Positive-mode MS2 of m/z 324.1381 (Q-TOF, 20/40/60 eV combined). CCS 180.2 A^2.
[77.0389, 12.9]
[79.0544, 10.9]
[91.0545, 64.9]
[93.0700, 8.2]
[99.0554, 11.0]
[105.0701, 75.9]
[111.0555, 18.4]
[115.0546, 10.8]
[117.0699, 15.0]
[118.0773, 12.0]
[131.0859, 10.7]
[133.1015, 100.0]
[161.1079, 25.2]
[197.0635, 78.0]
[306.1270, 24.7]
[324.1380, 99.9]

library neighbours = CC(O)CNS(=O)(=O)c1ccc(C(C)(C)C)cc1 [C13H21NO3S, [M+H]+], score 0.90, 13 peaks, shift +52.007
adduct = [M+H]+
formula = C15H21N3O3S
diagnostic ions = 77.0389 = phenyl
rdbe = 7
groups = sulfonamide, benzene ring
smiles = Cc1noc(CCNS(=O)(=O)c2ccc(C(C)(C)C)cc2)n1
name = 4-tert-butyl-N-[2-(3-methyl-1,2,4-oxadiazol-5-yl)ethyl]benzene-1-sulfonamide
